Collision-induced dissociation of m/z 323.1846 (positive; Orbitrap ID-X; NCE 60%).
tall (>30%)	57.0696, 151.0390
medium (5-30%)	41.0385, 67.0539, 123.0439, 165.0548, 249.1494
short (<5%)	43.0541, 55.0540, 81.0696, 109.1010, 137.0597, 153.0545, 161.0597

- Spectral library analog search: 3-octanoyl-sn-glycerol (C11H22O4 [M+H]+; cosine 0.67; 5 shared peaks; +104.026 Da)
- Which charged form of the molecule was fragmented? [M+H]+
- Identify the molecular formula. C18H26O5
- How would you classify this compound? Carbonyl compounds
- Which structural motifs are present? ester, ketone, phenol, benzene ring
- 2D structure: CCCCCCCC(=O)c1c(O)cc(O)cc1CC(=O)OCC
- State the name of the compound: Cytosporone b
